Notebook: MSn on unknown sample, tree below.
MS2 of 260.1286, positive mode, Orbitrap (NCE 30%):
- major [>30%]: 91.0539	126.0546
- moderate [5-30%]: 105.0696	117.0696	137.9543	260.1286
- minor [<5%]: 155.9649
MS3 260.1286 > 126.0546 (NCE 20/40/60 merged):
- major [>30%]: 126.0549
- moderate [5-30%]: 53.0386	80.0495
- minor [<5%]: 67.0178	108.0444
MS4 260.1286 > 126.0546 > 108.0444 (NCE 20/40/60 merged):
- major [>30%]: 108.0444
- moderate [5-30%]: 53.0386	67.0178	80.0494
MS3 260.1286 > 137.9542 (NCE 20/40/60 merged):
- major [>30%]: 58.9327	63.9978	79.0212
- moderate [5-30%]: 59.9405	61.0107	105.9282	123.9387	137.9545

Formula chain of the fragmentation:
C15H18NO3+ -(C9H10O)-> C6H8NO2+ -(H2O)-> C6H6NO+
ADDUCT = [M+H]+
FORMULA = C15H17NO3
SMILES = c1ccc(CC(CO)n2ccc(=O)c(O)c2C)cc1
